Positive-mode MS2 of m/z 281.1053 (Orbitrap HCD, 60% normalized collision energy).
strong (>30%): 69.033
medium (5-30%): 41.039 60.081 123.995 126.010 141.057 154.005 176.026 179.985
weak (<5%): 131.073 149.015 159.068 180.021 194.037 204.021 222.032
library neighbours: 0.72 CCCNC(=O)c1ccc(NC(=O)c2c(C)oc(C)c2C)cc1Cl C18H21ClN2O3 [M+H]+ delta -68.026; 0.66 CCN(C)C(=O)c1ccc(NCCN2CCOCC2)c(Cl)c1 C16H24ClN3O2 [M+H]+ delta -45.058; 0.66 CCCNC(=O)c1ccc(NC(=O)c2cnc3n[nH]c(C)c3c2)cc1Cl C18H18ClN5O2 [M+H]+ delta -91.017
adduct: [M+H]+
formula: C14H17ClN2O2
fragments: 179.985 C8H3ClNO2+, 154.005 C7H5ClNO+, 69.033 C4H5O+, 60.081 C3H10N+, 41.039 C3H5+
groups: amide, benzene ring, aryl chloride
smiles: CC(C)NC(=O)c1ccc(Cl)cc1NC(=O)C1CC1
